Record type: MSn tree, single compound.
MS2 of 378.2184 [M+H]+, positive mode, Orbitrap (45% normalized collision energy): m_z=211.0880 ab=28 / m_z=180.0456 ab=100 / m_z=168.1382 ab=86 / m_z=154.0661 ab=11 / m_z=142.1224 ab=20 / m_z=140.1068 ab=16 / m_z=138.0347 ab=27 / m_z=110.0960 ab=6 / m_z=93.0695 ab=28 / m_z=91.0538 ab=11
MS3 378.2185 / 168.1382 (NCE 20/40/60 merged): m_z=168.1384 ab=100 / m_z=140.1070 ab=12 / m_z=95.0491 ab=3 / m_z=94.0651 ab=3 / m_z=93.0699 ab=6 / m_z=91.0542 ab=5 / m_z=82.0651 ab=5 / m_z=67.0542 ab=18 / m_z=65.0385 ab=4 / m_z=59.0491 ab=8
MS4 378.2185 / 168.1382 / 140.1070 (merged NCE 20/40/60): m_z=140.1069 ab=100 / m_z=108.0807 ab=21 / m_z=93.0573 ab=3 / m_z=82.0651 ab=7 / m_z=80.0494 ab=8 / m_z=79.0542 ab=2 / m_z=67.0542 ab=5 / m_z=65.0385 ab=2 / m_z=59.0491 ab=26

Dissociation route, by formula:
C20H29FN3O3+, minus C10H11FN2O2 gives C10H18NO+, minus C2H4 gives C8H14NO+
formula: C20H28FN3O3
smiles: COCCN1C2CCC1CC(N(C)C(=O)c1ccc(NC(C)=O)c(F)c1)C2
